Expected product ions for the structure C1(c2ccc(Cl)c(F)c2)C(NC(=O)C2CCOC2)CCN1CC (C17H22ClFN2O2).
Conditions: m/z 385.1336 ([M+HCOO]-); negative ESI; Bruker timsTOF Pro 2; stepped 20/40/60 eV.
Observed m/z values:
339.129; 100 | 154.087; 3 | 140.071; 2 | 128.992; 24 | 114.056; 6 | 108.985; 4
